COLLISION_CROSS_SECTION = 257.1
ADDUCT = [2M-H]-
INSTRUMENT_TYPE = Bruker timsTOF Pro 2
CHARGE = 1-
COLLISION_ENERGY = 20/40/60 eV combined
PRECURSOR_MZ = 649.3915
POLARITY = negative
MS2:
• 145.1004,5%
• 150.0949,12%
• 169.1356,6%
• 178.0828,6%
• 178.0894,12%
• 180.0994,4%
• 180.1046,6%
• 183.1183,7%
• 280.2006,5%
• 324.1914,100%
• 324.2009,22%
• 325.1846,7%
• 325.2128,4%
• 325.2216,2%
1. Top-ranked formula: C16H27N3O4
2. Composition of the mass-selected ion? C32H53N6O8-
3. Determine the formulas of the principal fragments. 324.1914 C16H26N3O4-; 180.1046 C10H14NO2-; 169.1356 C9H17N2O-
4. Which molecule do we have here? 2-[1-(1-cyclopentyl-5-oxopyrrolidin-3-yl)-N-[2-(dimethylamino)ethyl]formamido]acetic acid
5. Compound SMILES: CN(C)CCN(CC(=O)O)C(=O)C1CC(=O)N(C2CCCC2)C1
